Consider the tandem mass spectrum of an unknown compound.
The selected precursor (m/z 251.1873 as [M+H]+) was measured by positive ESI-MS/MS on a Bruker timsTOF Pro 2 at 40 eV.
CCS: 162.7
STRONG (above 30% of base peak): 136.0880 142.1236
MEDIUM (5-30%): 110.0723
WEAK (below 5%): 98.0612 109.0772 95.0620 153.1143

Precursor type [M+H]+; M(neutral) = 251.1873 - 1.0073 = 250.1800 Da.
Within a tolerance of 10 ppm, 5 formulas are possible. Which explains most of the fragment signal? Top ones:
C10H23FN4O2 -1.9 ppm, 97%
C13H22N4O +2.6 ppm, 100%
C11H27N2O2P -4.0 ppm, 97%
C12H27ClN2O -4.7 ppm, 56%
Looks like C13H22N4O is the answer: fragments fit, +2.6 ppm, RDBE 5.
Fragment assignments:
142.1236 C8H16NO+, loss of C5H7N3
136.0880 C7H10N3+, loss of C6H13NO
110.0723 C5H8N3+, loss of C8H15NO
109.0772 C6H9N2+, loss of C7H14N2O
98.0612 C5H8NO+, loss of C8H15N3
Proposed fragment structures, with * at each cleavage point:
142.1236 *CCNC(=O)C(CC)CC
136.0880 *CCNc1ccc(C)nn1
110.0723 *Nc1ccc(C)nn1
The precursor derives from 2-ethyl-N-{2-[(6-methylpyridazin-3-yl)amino]ethyl}butanamide (C13H22N4O), SMILES CCC(CC)C(=O)NCCNc1ccc(C)nn1.
